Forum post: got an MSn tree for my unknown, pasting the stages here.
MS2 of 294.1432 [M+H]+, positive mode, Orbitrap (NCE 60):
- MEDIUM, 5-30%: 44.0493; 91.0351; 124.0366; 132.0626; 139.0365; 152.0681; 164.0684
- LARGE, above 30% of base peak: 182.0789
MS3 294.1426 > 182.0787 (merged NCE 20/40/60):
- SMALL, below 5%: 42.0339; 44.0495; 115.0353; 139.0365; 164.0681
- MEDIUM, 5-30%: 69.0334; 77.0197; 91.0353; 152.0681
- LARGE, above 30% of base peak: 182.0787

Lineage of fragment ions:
C12H19F3N3O2+ -(C5H8N2O)-> C7H11F3NO+
Formula	C12H18F3N3O2
Smiles	CCCc1nc(CN2CCCC(O)(C(F)(F)F)C2)no1
